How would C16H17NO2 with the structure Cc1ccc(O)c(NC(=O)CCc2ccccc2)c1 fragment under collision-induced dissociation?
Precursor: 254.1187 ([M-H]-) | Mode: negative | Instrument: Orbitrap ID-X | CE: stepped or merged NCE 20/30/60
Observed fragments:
moderate (5-30%)	254.1178 [C16H16NO2-] 121.0528 [C7H7NO-] 120.0814 [C8H10N-]
major (30-100%)	122.0606 [C7H8NO-]
